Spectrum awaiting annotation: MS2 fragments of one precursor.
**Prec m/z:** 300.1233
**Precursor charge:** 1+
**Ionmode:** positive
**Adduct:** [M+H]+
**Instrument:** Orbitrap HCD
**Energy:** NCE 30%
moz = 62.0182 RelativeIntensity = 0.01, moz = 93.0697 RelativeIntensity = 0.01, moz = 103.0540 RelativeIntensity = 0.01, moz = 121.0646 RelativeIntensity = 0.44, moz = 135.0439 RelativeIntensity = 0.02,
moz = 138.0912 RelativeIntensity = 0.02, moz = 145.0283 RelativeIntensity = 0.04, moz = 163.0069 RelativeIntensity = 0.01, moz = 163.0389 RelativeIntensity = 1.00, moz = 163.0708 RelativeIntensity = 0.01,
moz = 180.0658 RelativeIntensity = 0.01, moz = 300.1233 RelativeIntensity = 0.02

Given [M+H]+, one obtains M = 300.1233 - 1.0073 = 299.1160 Da.
Even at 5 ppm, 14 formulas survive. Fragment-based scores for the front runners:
C17H17NO4 +0.9 ppm, 98%
C15H19F2NOS +1.6 ppm, 96%
C14H18FNO5 -2.9 ppm, 96%
C12H18ClN5O2 +3.7 ppm, 96%
C11H18N5O3P +4.3 ppm, 98%
Coverage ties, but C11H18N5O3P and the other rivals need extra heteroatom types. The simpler C17H17NO4 is right (+0.9 ppm; RDBE 10).
Fragment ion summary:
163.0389 C9H7O3+, loss of C8H11NO; caffeoyl acylium
145.0283 C9H5O2+, loss of C8H13NO2
121.0646 C8H9O+, loss of C9H9NO3
Substructure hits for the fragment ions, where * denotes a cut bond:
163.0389 *C(=O)C=Cc1ccc(O)c(O)c1
121.0646 *CCc1ccc(O)cc1
Assigned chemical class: Phenylpropanoids and polyketides / Cinnamic acids and derivatives
Verdict: n-trans-caffeoyltyramine, formula C17H17NO4, SMILES O=C(C=Cc1ccc(O)c(O)c1)NCCc1ccc(O)cc1.
